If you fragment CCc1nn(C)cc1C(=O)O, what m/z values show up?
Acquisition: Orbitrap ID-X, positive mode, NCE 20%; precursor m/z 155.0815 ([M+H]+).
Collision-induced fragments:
155.0814	1.000 "C7H11N2O2+"
111.0915	0.325 "C6H11N2+"
83.0601	0.267 "C4H7N2+"
109.0758	0.076 "C6H9N2+"
127.0500	0.026 "C5H7N2O2+"
